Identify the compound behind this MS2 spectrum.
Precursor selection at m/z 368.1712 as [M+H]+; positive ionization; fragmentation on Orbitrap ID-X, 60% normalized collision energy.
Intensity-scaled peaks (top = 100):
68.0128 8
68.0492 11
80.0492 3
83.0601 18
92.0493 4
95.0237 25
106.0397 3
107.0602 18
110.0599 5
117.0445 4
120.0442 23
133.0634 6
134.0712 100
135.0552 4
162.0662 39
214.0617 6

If [M+H]+ is correct, the neutral compound is 368.1712 - 1.0073 = 367.1639 Da.
There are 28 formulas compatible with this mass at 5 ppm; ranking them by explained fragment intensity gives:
C14H22ClN9O +0.9 ppm, 100%
C13H22N9O2P +1.4 ppm, 100%
C19H21N5O3 -1.4 ppm, 100%
Coverage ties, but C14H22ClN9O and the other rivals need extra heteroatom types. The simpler C19H21N5O3 is right (-1.4 ppm; RDBE 12).
Going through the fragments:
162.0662 C8H8N3O+, loss of C11H14N2O2
134.0712 C7H8N3+, loss of C12H14N2O3
120.0442 C7H6NO+, loss of C12H16N4O2
107.0602 C6H7N2+, loss of C13H15N3O3
68.0492 C4H6N+, loss of C15H16N4O3
Substructure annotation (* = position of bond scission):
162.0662 *C(=O)c1cnc(C2CC2)nc1N
134.0712 *c1cnc(C2CC2)nc1N
Which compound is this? 4-amino-2-cyclopropyl-N-[3-(morpholine-4-carbonyl)phenyl]pyrimidine-5-carboxamide, C19H21N5O3, SMILES Nc1nc(C2CC2)ncc1C(=O)Nc1cccc(C(=O)N2CCOCC2)c1.
